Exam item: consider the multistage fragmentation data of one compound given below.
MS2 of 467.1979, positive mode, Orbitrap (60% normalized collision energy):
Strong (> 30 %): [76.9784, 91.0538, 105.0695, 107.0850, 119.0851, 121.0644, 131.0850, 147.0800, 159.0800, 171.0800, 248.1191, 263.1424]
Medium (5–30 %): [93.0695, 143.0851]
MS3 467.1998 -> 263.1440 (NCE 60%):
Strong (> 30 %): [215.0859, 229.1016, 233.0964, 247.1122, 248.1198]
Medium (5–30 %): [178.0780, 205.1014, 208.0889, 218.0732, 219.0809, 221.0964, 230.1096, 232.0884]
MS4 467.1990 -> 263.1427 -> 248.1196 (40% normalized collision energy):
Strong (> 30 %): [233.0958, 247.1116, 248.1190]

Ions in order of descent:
C25H33ClFO5+ -(C9H13ClO3)-> C16H20FO2+
Ionized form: [M+H]+
Chemical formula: C25H32ClFO5
Give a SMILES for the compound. CCC(=O)OC1(C(=O)CCl)C(C)CC2C3CCC4=CC(=O)C=CC4(C)C3(F)C(O)CC21C
Substance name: Clobetasol propionate
